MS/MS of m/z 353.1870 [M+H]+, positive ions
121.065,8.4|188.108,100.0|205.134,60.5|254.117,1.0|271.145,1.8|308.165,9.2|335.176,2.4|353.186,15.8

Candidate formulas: C21H24N2O3 (+2.9 ppm), C15H25N6O2P (+5.9 ppm), C16H24F4N2O2 (+6.6 ppm), C18H25F5O (-8.0 ppm), C26H24O (-8.5 ppm); 48 CHNOPSFCl formulas within 10 ppm
What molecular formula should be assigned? C21H24N2O3
Which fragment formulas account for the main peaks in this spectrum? 205.134 C12H17N2O+; 188.108 C12H14NO+; 121.065 C8H9O+
Sum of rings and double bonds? 11
Write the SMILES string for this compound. COc1ccccc1CC(=O)NCc1cccc(NC(=O)C2CCC2)c1
Instrument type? Bruker timsTOF Pro 2
Which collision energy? 20 eV
CCS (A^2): 187.7
